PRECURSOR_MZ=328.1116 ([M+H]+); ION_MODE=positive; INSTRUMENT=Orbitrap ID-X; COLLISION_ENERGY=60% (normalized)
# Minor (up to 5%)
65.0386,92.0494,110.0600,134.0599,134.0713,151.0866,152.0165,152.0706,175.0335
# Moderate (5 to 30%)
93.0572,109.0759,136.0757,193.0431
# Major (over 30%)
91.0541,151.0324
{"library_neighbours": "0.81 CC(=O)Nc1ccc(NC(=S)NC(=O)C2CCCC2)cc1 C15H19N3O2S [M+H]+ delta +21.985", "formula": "C17H17N3O2S", "rdbe": "11", "smiles": "CC(=O)Nc1cccc(NC(=S)NC(=O)Cc2ccccc2)c1"}
